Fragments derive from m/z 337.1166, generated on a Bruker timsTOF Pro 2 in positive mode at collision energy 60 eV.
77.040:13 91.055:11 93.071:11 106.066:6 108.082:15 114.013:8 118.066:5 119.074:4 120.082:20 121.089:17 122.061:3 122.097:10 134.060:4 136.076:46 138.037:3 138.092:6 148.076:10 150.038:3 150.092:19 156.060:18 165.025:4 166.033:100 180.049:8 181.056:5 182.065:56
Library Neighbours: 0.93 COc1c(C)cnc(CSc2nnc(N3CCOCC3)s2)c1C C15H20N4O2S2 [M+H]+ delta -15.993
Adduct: [M+H]+
Neutral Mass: 336.1079
Candidate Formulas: C15H20N4OS2 (+4.4 ppm), C12H18F2N4O3S (+7.6 ppm), C17H21O5P (-9.9 ppm); 82 CHNOPSFCl formulas within 10 ppm
Formula: C15H20N4OS2
Smiles: COc1c(C)cnc(CSc2nnc(N3CCCC3)s2)c1C
